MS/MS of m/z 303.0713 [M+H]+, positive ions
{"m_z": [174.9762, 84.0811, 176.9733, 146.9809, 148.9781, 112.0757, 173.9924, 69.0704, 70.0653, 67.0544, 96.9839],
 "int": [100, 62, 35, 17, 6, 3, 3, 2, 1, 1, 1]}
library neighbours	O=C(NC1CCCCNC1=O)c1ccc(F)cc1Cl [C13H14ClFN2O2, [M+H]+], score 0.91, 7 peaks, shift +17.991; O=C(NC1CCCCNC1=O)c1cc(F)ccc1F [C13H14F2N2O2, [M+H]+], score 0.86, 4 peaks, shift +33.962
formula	C13H13ClF2N2O2
fragments	174.9762 C7H2ClF2O+; 146.9809 C6H2ClF2+; 112.0757 C6H10NO+; 84.0811 C5H10N+
name	2-chloro-4,5-difluoro-N-(2-oxoazepan-3-yl)benzamide
smiles	O=C(NC1CCCCNC1=O)c1cc(F)c(F)cc1Cl
instrument	Bruker timsTOF Pro 2
collision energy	40 eV
ccs	161.3
